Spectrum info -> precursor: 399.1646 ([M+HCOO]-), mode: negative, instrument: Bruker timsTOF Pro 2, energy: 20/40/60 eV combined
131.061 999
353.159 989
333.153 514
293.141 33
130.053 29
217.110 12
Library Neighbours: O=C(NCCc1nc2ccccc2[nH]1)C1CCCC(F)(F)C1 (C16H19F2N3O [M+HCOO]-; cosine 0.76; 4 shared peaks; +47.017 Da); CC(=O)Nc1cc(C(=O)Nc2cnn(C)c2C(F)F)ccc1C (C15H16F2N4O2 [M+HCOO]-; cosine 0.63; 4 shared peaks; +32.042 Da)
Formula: C17H21F3N4O
Smiles: Cc1nc2ccccc2n1CCNC(=O)N1CCCC(C(F)(F)F)C1
